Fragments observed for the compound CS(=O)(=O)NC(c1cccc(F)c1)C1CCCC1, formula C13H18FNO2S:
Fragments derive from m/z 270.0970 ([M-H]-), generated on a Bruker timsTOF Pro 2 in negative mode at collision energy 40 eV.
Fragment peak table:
78.9869[100] (CH3O2S-)
63.9639[14] (O2S-)
95.0307[8] (C6H4F-)
186.0025[7] (C7H5FNO2S-)
201.0265[5] (C8H8FNO2S-)
174.0593[2] (C7H12NO2S-)
CCS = 161.0
